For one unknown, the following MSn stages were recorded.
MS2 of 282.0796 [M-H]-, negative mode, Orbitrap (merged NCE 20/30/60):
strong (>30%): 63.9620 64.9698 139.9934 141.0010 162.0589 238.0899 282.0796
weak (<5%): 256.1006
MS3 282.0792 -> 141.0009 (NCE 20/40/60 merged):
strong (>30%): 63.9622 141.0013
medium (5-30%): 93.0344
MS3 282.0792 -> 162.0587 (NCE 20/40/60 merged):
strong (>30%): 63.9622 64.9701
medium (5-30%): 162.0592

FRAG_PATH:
C13H16NO4S- -(C7H11NO2)-> C6H5O2S-
C13H16NO4S- -(C7H4O2)-> C6H12NO2S-
Formula: C13H17NO4S
Smiles: c1cc(C(=O)O)ccc1S(=O)(=O)N1CCC(C)CC1
Name: 4-[(4-methylpiperidin-1-yl)sulfonyl]benzoic acid
